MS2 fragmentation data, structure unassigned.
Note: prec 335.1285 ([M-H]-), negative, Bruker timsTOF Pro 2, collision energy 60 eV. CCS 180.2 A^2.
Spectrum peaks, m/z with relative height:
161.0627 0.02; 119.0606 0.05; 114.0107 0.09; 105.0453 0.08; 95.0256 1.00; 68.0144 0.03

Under [M-H]-, neutral M equals 335.1285 + 1.0073 = 336.1358 Da.
Accurate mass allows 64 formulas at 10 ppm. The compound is C16H21ClN4O2 (+1.4 ppm, 8 rings plus double bonds).
Fragment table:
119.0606 C7H7N2-, loss of C9H13ClN2O2
114.0107 C5H5ClN-, loss of C11H15N3O2
105.0453 C6H5N2-, loss of C10H15ClN2O2
95.0256 C4H3N2O-, loss of C12H17ClN2O
68.0144 C3H2NO-, loss of C13H18ClN3O
Cleavage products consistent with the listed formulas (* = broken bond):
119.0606 *c1cc(CN(*)C)n(C)c1
114.0107 *c1cc(Cl)cn1C
95.0256 *OC(*)c1cn[nH]c1
68.0144 *CN(C)C(*)=O
Identified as (2R,3R)-N-[(4-chloro-1-methyl-1H-pyrrol-2-yl)methyl]-N-methyl-2-(1H-pyrazol-4-yl)oxane-3-carboxamide (C16H21ClN4O2); SMILES: c1(CN(C)C(=O)C2CCCOC2c2cn[nH]c2)cc(Cl)cn1C
